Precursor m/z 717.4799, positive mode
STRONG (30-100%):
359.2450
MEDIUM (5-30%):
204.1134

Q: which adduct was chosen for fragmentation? [2M+H]+
What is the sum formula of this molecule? C20H30N4O2
Structure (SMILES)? C1CCCN(c2ccc(NC(=O)NCC3CCOC4(CCC4)C3)cn2)C1
Which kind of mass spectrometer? Bruker timsTOF Pro 2
Energy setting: stepped 20/40/60 eV
Collision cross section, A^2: 279.6
